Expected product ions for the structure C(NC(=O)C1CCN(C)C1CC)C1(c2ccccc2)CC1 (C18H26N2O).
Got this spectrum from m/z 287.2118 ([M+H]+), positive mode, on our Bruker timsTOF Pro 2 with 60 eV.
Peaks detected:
148.1128 (3)(C10H14N+) 131.0860 (9)(C10H11+) 129.0701 (12)(C10H9+) 128.0620 (9)(C10H8+) 127.0543 (2)(C10H7+) 119.0734 (3)(C8H9N+) 116.0624 (25)(C9H8+) 115.0543 (17)(C9H7+) 112.1122 (3)(C7H14N+) 106.0657 (2)(C7H8N+) 103.0547 (89)(C8H7+) 97.0888 (3)(C6H11N+) 91.0547 (100)(C7H7+) 77.0392 (26)(C6H5+) 72.0811 (3)(C4H10N+) 69.0345 (3)(C4H5O+)
